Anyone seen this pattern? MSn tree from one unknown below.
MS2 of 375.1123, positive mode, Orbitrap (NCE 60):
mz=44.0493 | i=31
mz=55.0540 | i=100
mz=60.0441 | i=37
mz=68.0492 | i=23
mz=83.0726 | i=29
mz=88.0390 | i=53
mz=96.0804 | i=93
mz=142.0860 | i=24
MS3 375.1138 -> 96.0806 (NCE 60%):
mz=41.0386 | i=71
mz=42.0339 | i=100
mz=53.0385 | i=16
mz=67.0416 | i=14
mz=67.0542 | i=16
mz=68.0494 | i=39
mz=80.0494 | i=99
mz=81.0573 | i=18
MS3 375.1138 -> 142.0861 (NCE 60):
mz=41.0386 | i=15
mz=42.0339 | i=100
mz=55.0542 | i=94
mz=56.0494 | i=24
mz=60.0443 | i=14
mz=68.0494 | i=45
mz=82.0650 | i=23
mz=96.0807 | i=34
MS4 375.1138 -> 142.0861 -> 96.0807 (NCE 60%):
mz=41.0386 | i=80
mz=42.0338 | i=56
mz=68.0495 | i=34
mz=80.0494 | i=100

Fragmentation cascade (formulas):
C16H24ClN2O4S+ -(C10H14ClNO4S)-> C6H10N+
C16H24ClN2O4S+ -(C9H12ClNO2S)-> C7H12NO2+ -(CH2O2)-> C6H10N+
Q: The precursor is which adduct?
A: [M+H]+
Q: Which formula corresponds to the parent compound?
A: C16H23ClN2O4S
Q: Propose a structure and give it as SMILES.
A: CC(C)c1ccc(Cl)c(S(=O)(=O)NC2CCN(CC(=O)O)CC2)c1
